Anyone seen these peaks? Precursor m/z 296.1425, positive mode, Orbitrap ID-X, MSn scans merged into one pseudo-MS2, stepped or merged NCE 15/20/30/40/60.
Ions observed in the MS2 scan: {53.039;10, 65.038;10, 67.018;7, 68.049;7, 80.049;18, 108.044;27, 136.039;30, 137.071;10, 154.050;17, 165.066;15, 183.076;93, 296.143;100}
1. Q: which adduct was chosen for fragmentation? [M+H]+
2. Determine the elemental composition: C14H21N3O2S
3. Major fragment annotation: 165.066 C8H9N2O2+; 136.039 C7H6NO2+; 108.044 C6H6NO+; 80.049 C5H6N+; 53.039 C4H5+
4. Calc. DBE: 6
5. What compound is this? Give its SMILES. C1C(C)SC(C)CN1C(=O)c1c(C)c(C)nn(C)c1=O
